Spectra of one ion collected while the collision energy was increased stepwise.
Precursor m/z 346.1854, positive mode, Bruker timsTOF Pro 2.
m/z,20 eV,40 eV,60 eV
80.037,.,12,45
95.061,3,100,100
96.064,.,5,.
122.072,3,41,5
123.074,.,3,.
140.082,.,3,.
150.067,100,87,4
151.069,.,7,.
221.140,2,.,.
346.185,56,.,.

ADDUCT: [M+H]+
FRAGMENTS: 150.067 C7H8N3O+, 122.072 C6H8N3+, 80.037 C4H4N2+
FORMULA: C15H22F3N5O
SMILES: CC1CN(CC(F)(F)F)CCN(C(=O)c2cnc(N(C)C)cn2)C1
